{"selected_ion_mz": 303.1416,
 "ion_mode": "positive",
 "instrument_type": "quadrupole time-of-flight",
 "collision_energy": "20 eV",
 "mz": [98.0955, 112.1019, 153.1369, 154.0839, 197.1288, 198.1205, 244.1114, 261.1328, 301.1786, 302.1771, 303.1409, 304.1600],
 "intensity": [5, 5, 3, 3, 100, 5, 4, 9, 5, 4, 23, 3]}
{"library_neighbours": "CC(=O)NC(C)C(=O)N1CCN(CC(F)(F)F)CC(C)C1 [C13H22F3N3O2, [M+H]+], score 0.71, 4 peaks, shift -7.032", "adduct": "[M+Na]+", "candidate_formulas": "C13H28O2S2 (-2.5 ppm), C13H20N4O3 (-4.1 ppm), C11H19F3N4O (+4.6 ppm), C13H25FO3S (+5.5 ppm), C14H18F2N4 (+8.7 ppm); 13 CHNOPSFCl formulas within 10 ppm", "formula": "C13H20N4O3", "fragments": "261.1328 C11H18N4NaO2+; 197.1288 C10H17N2O2+; 153.1369 C7H18N2Na+; 98.0955 C6H12N+", "groups": "lactone, tertiary amine", "smiles": "Cc1nc(CN2CCCN(C3CCOC3=O)CC2)no1"}
